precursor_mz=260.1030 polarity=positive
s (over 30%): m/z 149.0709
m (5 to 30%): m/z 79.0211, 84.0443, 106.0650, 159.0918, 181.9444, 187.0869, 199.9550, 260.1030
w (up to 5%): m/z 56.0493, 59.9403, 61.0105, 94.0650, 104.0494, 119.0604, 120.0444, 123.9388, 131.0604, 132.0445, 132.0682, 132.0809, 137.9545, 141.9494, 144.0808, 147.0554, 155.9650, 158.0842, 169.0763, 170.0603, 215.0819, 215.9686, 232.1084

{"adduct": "[M+H]+", "neutral_mass": "259.0957", "formula": "C13H13N3O3", "smiles": "Nc1cccc2c1CN(C1CCC(=O)NC1=O)C2=O", "name": "Lenalidomide", "instrument": "Orbitrap ID-X", "collision_energy": "stepped or merged NCE 15/20/60"}
